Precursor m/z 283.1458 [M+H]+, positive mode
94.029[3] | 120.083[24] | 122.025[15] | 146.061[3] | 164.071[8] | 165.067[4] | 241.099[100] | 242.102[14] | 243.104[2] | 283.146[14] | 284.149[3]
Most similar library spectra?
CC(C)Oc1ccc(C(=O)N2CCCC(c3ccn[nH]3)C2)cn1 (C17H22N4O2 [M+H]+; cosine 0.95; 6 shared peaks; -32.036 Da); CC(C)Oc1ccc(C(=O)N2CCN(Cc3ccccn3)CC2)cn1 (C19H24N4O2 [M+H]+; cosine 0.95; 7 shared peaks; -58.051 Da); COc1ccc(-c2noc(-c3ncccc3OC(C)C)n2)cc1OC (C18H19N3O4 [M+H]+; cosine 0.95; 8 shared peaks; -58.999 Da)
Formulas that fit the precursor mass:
C15H23O3P (+0.2 ppm), C14H19FN2O3 (+2.0 ppm), C11H24Cl2N4 (+2.6 ppm); 24 CHNOPSFCl formulas within 10 ppm
Which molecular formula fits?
C14H19FN2O3
Neutral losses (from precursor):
C3H6 (propene) to 241.099
Double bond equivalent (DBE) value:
6
Proposed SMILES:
n1cccc(OC(C)C)c1C(=O)N1CCOC(CF)C1
Name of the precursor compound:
2-(fluoromethyl)-4-[3-(propan-2-yloxy)pyridine-2-carbonyl]morpholine
Instrument:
Bruker timsTOF Pro 2
Collision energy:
20 eV
CCS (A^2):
161.2
